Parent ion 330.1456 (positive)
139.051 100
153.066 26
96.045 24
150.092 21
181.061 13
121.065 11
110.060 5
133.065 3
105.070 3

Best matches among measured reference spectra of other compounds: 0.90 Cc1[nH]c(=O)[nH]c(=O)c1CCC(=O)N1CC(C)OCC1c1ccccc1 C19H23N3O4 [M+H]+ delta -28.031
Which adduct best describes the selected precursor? [M+H]+
What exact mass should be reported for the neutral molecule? 329.1376
Chemical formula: C17H19N3O4
Can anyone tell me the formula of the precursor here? C17H20N3O4+
Which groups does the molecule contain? amide, phenol, benzene ring, pyrimidine
Annotated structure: c1(=O)[nH]c(=O)[nH]c(C)c1CCC(=O)N1CCc2ccc(O)cc2C1
Instrument: Bruker timsTOF Pro 2
CE: 40 eV
Collision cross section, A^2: 182.4
